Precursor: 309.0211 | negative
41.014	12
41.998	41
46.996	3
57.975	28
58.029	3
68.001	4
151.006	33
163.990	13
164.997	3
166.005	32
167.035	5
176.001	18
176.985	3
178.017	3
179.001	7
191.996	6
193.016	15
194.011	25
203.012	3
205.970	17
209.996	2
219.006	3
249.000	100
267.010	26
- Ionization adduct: [M-H]-
- what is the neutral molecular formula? C12H11ClN4O2S
- Product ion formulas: 267.010 C10H8ClN4OS-; 249.000 C10H6ClN4S-; 203.012 C9H4ClN4-; 176.001 C8H3ClN3-; 166.005 C8H5ClNO-; 58.029 C2H4NO-; 46.996 CH3S-; 41.998 CNO-
- Structure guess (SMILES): CSc1nc(=O)c(-c2cc(Cl)ccc2NC(C)=O)n[nH]1
- Which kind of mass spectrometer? Orbitrap ID-X
- Energy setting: NCE 60%
